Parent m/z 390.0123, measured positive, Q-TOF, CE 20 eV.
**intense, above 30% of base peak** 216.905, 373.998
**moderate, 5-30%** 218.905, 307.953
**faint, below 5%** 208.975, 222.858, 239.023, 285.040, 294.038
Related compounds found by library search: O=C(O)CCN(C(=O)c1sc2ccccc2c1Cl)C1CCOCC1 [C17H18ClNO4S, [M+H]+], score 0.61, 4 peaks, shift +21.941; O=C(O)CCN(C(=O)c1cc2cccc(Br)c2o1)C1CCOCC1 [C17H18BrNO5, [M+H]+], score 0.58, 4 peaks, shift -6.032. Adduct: [M+H]+. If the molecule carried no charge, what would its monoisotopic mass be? 389.0029. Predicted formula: C15H17BrClNO4. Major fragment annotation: 285.040 C12H16BrNO2+. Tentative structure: O=C(O)CCN(C(=O)c1ccc(Br)cc1Cl)C1CCOCC1.
